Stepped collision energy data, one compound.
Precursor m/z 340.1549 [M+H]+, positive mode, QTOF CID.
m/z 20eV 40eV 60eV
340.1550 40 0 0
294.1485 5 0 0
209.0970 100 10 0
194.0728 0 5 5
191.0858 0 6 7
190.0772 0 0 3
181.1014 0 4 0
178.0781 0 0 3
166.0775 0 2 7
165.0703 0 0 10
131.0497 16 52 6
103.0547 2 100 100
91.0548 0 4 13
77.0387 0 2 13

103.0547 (C8H7+) becomes the base peak at high energy, while 209.0970 (C15H13O+) holds that role at low energy.
{"formula": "C20H21NO4", "name": "4-[2-(2-phenylethyl)benzoyl]morpholine-2-carboxylic acid", "smiles": "O=C(O)C1CN(C(=O)c2ccccc2CCc2ccccc2)CCO1"}
